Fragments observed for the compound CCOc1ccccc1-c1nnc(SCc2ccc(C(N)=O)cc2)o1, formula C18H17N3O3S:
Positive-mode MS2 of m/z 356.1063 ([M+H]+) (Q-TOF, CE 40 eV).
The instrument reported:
major (30-100%): [106.065 134.061]
moderate (5-30%): [149.006]
minor (0-5%): [118.042 77.039]
Ion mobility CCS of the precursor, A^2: 174.2
